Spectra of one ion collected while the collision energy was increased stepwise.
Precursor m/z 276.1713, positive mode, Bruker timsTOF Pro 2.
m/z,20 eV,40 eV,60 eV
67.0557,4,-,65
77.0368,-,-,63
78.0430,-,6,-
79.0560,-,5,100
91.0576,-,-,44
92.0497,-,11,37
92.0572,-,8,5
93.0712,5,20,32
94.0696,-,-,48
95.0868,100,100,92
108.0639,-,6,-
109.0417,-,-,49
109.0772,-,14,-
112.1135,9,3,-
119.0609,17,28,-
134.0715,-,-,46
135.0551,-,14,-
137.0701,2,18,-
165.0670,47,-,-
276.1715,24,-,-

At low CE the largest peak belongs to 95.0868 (C7H11+); by high CE, 79.0560 (C6H7+) is largest.
By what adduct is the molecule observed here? [M+H]+. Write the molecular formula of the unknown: C15H21N3O2. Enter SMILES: O=C(NC(C1CC1)C1CC1)c1c[nH]nc1C1CCOC1.
